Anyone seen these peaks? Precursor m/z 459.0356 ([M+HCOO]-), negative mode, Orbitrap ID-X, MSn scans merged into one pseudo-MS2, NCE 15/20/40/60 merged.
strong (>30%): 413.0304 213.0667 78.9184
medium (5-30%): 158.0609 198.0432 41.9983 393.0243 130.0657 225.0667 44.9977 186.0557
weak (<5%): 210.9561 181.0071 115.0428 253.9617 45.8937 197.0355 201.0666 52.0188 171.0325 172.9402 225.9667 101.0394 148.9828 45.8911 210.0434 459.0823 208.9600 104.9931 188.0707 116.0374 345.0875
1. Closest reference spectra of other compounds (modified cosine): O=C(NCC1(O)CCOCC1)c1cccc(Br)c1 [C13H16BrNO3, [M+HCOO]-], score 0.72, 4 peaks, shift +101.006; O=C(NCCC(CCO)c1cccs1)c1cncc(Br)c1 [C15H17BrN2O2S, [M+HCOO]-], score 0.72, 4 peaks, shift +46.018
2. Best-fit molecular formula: C20H16BrFN2O2
3. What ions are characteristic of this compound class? 78.9184 = bromide, 41.9983 = cyanate
4. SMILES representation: Cn1cc(C(=O)NC2CC2c2ccc(Br)c(F)c2)c2ccccc2c1=O
